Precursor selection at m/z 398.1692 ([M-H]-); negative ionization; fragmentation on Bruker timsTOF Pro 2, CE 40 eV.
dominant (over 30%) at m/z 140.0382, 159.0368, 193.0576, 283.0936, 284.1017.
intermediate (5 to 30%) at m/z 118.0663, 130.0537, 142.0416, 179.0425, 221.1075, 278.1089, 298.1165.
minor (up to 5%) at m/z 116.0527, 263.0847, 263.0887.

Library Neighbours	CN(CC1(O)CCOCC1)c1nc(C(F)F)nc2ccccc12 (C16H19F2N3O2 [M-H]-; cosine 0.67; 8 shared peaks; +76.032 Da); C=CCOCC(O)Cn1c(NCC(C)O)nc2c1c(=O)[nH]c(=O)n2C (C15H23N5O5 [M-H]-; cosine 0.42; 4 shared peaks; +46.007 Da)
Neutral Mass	399.1758
Candidate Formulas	C22H23F2N3O2 (+1.6 ppm), C17H23F6N3O (+4.9 ppm), C14H25N9O3S (-9.1 ppm); 93 CHNOPSFCl formulas within 10 ppm
Formula	C22H23F2N3O2
Fragments	298.1165 C17H14F2N3-, 284.1017 C16H12F2N3-, 193.0576 C10H7F2N2-, 179.0425 C9H5F2N2-, 159.0368 C9H4FN2-, 140.0382 C9H4N2-, 130.0537 C8H6N2-, 118.0663 C8H8N-
Groups	alcohol, benzene ring, pyrimidine
Smiles	FC(F)c1nc(N(Cc2ccccc2)CC2(O)CCOCC2)c2ccccc2n1
